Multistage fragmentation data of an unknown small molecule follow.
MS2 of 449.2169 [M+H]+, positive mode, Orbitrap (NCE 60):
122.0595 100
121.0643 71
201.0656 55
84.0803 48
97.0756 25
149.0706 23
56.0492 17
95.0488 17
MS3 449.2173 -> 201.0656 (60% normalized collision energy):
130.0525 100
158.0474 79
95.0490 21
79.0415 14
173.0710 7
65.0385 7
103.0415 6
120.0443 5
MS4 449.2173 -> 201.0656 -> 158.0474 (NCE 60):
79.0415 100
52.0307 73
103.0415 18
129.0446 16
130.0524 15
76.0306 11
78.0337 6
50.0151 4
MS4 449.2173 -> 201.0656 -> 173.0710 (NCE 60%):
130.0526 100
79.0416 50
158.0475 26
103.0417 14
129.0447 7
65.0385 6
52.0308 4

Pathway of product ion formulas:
C25H29N4O4+ -(C14H20N2O2)-> C11H9N2O2+ -(C2H3O)-> C9H6N2O+
C25H29N4O4+ -(C14H20N2O2)-> C11H9N2O2+ -(CO)-> C10H9N2O+
FORMULA: C25H28N4O4
NAME: 1-[1-(4-METHOXYPHENYL)-6-OXO-1,6-DIHYDROPYRIDAZIN-3-YL]-N-[(3-METHOXYPHENYL)METHYL]PIPERIDINE-3-CARBOXAMIDE
SMILES: COc1ccc(-n2nc(N3CCCC(C(=O)NCc4cccc(OC)c4)C3)ccc2=O)cc1
